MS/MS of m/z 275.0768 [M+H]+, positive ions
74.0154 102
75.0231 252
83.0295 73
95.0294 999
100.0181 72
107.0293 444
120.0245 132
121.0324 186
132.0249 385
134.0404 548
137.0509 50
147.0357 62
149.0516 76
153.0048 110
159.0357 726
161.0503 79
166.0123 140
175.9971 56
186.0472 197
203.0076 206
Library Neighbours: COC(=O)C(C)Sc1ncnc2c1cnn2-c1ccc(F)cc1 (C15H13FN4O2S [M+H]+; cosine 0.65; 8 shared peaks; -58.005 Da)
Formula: C13H11FN4S
Precursor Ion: C13H12FN4S+
Groups: thioether, benzene ring, pyrazole, pyrimidine, aryl fluoride
Smiles: CCSc1ncnc2c1cnn2-c1ccc(F)cc1
Instrument: Bruker timsTOF Pro 2
Collision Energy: 60 eV
Ccs: 159.6
